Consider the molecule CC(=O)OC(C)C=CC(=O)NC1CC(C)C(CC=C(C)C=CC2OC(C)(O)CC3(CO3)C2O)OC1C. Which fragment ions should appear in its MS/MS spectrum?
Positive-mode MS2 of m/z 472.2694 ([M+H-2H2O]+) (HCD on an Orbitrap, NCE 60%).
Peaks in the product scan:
strong (>30%): 131.0861 [C10H11+] 128.1074 [C7H14NO+] 110.0968 [C7H12N+] 105.0700 [C8H9+] 99.0441 [C5H7O2+] 98.0602 [C5H8NO+] 95.0493 [C6H7O+] 81.0337 [C5H5O+] 69.0700 [C5H9+] 55.0542 [C4H7+] 43.0180 [C2H3O+]
medium (5-30%): 137.0601 [C8H9O2+] 126.0917 [C7H12NO+] 93.0700 [C7H9+] 81.0699 [C6H9+] 53.0387 [C4H5+]
